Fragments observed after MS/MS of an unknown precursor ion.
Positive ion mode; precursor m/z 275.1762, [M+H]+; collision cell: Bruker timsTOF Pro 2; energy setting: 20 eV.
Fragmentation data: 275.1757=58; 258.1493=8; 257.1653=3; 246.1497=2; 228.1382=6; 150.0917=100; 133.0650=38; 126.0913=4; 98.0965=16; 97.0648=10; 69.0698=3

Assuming [M+H]+, subtracting the adduct gives 275.1762 - 1.0073 = 274.1689 Da for the neutral.
For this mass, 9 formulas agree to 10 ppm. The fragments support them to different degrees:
C13H23FN2O3 -1.3 ppm, 24%
C16H22N2O2 +2.9 ppm, 100%
C11H23ClN6 +6.0 ppm, 86%
C9H19FN8O +8.5 ppm, 70%
Evidence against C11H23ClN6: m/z 228.1382 is matched only by C15H18NO+ from C16H22N2O2.
C16H22N2O2 accounts for the largest share of fragment intensity and is selected (+2.9 ppm, RDBE 7).
Fragment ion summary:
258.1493 C16H20NO2+, loss of ammonia (H3N)
228.1382 C15H18NO+, loss of CH5NO
150.0917 C9H12NO+, loss of C7H11NO
133.0650 C9H9O+, loss of C7H14N2O
126.0913 C7H12NO+, loss of C9H11NO
98.0965 C6H12N+, loss of C10H11NO2
97.0648 C6H9O+, loss of C10H14N2O
Q: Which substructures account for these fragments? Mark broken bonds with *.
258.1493 *CC1(C(=O)NC2COc3ccccc3C2)CCCC1
150.0917 *NC1COc2ccccc2C1
133.0650 *C1COc2ccccc2C1
126.0913 *C(=O)C1(CN)CCCC1
Note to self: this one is NCC1(C(=O)NC2COc3ccccc3C2)CCCC1, C16H22N2O2.
Remember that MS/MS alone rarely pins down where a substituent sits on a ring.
